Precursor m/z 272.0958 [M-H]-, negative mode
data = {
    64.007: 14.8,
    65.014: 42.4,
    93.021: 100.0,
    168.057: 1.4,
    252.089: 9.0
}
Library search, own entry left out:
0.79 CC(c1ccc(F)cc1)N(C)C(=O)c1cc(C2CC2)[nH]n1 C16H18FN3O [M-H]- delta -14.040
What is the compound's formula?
C13H12FN5O
Product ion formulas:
252.089 C13H10N5O-, 93.021 C3HN4-, 65.014 C3HN2-, 64.007 C3N2-
Which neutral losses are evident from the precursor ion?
FH (hydrogen fluoride) to 252.089
Proposed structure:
CN(Cc1ccccc1F)C(=O)Cn1cnc(C#N)n1
Instrument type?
Orbitrap ID-X, MSn scans merged into one pseudo-MS2
Collision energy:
stepped or merged NCE 15/20/40/60
